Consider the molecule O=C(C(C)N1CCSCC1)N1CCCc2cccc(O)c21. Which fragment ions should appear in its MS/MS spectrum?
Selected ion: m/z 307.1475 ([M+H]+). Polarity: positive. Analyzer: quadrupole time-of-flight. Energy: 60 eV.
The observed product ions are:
ProductMz = 74.006, 87.026, 102.037, 130.069
rel_int = 395, 35, 999, 601
ion = C2H4NS+, C4H7S+, C4H8NS+, C6H12NS+
CCS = 169.3
